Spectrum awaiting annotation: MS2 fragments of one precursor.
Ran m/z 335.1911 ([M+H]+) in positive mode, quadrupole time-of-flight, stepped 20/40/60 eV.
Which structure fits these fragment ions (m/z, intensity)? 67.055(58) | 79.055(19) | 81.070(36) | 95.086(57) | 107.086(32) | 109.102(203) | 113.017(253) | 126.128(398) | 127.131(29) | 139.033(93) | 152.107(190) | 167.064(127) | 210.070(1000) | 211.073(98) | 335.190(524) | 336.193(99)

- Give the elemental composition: C17H26N4OS
- Name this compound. (3aR,7aS)-N-[1-(1,3-thiazol-2-yl)piperidin-4-yl]-octahydro-1H-isoindole-2-carboxamide
- Predicted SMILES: O=C(NC1CCN(c2nccs2)CC1)N1CC2CCCCC2C1
